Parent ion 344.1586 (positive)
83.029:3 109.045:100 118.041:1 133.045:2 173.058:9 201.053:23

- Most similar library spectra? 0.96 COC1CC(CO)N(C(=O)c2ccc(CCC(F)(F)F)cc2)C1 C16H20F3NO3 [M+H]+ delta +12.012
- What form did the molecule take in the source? [M+H]+
- Formula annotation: C16H20F3N3O2
- Which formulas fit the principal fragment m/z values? 201.053 C10H8F3O+, 173.058 C9H8F3+
- Compound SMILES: NC(=O)N1CCCN(C(=O)c2ccc(CCC(F)(F)F)cc2)CC1
- Instrument: Bruker timsTOF Pro 2
- Energy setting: 60 eV
- Collision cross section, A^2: 177.8
